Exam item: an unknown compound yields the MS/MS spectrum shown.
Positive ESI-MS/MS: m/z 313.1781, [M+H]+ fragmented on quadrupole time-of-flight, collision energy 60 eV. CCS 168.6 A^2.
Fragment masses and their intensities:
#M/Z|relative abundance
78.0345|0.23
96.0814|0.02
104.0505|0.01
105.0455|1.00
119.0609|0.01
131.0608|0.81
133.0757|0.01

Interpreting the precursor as [M+H]+ gives M = 313.1781 - 1.0073, i.e. 312.1708 Da.
Got 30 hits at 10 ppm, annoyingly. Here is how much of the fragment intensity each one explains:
C13H21FN6O2 -0.6 ppm, 100%
C13H29O6P +2.1 ppm, 87%
C14H25N4O2P -2.2 ppm, 100%
C16H20N6O +3.1 ppm, 100%
C13H24N6OS -7.7 ppm, 100%
Result: C16H20N6O (+3.1 ppm, RDBE 10). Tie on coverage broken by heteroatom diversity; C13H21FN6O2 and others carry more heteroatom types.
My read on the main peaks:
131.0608 C8H7N2+, loss of C8H14N4O
105.0455 C6H5N2+, loss of C10H16N4O
78.0345 C5H4N+, loss of C11H17N5O
Cleaved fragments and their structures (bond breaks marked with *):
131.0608 *Cc1cn2ccccc2n1
Solution: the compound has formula C16H20N6O and SMILES OC1(Cn2ccnn2)CCCN(Cc2cn3ccccc3n2)C1.
Any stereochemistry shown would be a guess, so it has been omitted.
